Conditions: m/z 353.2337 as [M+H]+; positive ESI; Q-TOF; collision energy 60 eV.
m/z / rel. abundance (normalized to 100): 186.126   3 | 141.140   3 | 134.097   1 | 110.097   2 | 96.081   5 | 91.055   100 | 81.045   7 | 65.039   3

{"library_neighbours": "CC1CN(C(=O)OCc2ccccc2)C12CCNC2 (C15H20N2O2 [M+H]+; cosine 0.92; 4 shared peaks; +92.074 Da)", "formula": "C21H28N4O", "fragments": "96.081 C6H10N+; 91.055 C7H7+; 81.045 C4H5N2+; 65.039 C5H5+", "smiles": "CC12CN(Cc3ccccc3)CC1(C)CN(C(=O)CCc1cn[nH]c1)C2"}
